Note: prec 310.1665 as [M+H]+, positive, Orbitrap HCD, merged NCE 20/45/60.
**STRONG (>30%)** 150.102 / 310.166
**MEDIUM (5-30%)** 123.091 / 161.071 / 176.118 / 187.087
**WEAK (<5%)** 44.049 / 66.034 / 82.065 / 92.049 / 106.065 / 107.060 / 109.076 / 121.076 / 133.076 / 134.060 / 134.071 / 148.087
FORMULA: C17H19N5O
SMILES: Cc1ncnc(N2CCN(c3nc4ccccc4o3)CC2)c1C
